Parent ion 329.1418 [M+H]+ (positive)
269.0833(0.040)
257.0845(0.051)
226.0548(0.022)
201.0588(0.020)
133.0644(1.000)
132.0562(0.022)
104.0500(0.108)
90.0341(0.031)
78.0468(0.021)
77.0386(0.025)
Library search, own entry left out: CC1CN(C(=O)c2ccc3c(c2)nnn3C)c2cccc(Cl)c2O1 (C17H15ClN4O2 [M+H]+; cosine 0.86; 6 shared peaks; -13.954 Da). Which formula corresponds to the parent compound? C17H17FN4O2. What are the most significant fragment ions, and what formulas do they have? 269.0833 C14H10FN4O+; 257.0845 C13H10FN4O+; 133.0644 C9H9O+. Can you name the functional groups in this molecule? amide, benzene ring, aryl fluoride. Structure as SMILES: CCCOc1cc(F)ccc1NC(=O)c1ccc2c(c1)nnn2C. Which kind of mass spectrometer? Bruker timsTOF Pro 2. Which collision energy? 60 eV. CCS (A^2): 183.3.
